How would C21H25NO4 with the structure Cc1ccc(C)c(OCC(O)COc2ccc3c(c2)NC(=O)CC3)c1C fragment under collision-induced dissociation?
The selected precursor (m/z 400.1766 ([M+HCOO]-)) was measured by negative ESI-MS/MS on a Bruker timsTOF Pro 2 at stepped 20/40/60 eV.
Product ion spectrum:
**TALL (above 30% of base peak)** 162.056 [C9H8NO2-], 354.171 [C21H24NO4-], 135.082 [C9H11O-]
**MEDIUM (5-30%)** 218.083 [C12H12NO3-], 120.046 [C7H6NO-], 160.041 [C9H6NO2-], 161.049 [C9H7NO2-], 174.056 [C10H8NO2-]
